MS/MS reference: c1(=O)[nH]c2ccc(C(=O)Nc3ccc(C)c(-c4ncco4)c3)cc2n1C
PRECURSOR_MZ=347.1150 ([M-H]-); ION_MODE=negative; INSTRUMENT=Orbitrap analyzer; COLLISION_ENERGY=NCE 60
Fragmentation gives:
m/z 68.0140:3 C3H2NO- / 131.0616:6 C8H7N2- / 132.0330:70 C7H4N2O- / 145.0773:2 C9H9N2- / 146.0488:6 C8H6N2O- / 147.0565:100 C8H7N2O- / 149.0358:3 / 173.0723:9 C10H9N2O-.
